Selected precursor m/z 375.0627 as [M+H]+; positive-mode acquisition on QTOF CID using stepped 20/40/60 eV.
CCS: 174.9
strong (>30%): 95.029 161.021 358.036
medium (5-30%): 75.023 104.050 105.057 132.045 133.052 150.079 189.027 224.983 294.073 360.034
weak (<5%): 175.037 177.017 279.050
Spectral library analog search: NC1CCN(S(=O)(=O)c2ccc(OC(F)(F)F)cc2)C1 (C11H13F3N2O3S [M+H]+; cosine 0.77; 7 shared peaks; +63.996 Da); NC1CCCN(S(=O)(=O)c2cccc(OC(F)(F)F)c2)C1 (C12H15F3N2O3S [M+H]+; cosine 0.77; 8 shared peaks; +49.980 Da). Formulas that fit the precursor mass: C15H13F3N2O4S (+1.6 ppm), C14H12F6O5 (-9.3 ppm), C15H19O7PS (-9.3 ppm); 189 CHNOPSFCl formulas within 10 ppm. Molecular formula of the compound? C15H13F3N2O4S. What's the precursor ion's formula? C15H14F3N2O4S+. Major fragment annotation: 358.036 C15H11F3NO4S+, 224.983 C7H4F3O3S+, 161.021 C7H4F3O+, 150.079 C8H10N2O+, 133.052 C8H7NO+, 132.045 C8H6NO+, 105.057 C7H7N+, 104.050 C7H6N+. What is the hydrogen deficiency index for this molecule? 9. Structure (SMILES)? CN(c1ccccc1C(N)=O)S(=O)(=O)c1ccc(OC(F)(F)F)cc1.
